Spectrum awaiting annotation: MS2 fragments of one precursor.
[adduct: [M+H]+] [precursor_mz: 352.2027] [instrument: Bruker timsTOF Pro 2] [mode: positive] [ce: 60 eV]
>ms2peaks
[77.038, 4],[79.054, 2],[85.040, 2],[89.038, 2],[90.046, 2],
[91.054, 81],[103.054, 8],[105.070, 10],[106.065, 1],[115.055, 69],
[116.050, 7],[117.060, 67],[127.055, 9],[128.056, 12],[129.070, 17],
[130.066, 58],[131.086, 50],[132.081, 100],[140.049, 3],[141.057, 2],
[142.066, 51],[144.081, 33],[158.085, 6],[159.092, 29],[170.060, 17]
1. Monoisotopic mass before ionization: 351.1947
2. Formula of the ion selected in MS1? C21H26N3O2+
3. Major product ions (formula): 159.092 C10H11N2+; 144.081 C10H10N+; 142.066 C10H8N+; 132.081 C9H10N+; 131.086 C10H11+; 130.066 C9H8N+; 115.055 C9H7+; 91.054 C7H7+
4. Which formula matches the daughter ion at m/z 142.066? C10H8N+
5. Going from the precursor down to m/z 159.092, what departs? C11H15NO2
6. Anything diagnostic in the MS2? 159.092 = tryptophan immonium, 130.066 = indolylmethyl (quinolinium), 91.054 = benzyl/tropylium
7. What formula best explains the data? C21H25N3O2
8. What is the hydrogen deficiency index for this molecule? 11
9. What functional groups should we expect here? amide; alcohol; primary amine; benzene ring; indole
10. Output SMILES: NC(Cc1c[nH]c2ccccc12)C(=O)NCC(CCO)c1ccccc1
